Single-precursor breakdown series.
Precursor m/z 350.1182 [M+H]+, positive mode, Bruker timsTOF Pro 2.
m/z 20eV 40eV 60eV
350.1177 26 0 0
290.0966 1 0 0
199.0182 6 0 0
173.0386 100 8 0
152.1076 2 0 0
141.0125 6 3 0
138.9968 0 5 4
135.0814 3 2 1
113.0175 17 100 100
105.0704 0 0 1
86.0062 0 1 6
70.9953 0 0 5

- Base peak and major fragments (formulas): 113.0175 C4H5N2S+
- MolecularFormula: C16H19N3O4S
- Top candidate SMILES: COC(=O)Cc1csc(NC(=O)NCCc2ccc(OC)cc2)n1
